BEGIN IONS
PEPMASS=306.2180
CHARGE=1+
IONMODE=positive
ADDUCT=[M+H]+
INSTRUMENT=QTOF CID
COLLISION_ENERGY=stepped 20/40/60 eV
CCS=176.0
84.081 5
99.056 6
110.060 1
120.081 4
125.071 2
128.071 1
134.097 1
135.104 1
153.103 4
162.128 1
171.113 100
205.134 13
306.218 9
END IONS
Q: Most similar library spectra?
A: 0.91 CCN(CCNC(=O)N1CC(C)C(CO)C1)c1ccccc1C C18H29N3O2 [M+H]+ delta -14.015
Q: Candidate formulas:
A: C17H27N3O2 (+1.3 ppm), C14H28FN3O3 (-2.4 ppm), C10H24FN9O (+6.4 ppm), C15H26F3N3 (+9.3 ppm), C14H31N3O2S (-9.7 ppm); 9 CHNOPSFCl formulas within 10 ppm
Q: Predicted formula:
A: C17H27N3O2
Q: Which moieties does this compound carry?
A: alcohol, aniline nitrogen, urea, benzene ring, piperidine
Q: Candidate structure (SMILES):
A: CCN(CCNC(=O)N1CCC(O)CC1)c1ccccc1C
